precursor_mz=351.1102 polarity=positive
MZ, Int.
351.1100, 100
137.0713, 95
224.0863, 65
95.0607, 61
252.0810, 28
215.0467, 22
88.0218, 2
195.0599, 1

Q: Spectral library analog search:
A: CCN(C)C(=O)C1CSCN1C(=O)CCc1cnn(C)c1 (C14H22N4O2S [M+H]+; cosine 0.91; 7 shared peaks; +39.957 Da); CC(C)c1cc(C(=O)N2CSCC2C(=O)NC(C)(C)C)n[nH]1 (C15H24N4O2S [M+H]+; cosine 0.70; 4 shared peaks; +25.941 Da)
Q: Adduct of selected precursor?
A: [M+H]+
Q: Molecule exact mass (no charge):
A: 350.1024
Q: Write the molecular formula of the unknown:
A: C13H17F3N4O2S
Q: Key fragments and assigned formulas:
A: 252.0810 C11H14N3O2S+, 137.0713 C7H9N2O+, 95.0607 C5H7N2+
Q: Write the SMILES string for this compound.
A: Cn1cc(CCC(=O)N2CSCC2C(=O)NCC(F)(F)F)cn1
Q: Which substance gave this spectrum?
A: 3-[3-(1-methyl-1H-pyrazol-4-yl)propanoyl]-N-(2,2,2-trifluoroethyl)-1,3-thiazolidine-4-carboxamide
Q: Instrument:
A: Bruker timsTOF Pro 2
Q: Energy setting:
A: 20 eV
Q: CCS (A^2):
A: 171.8
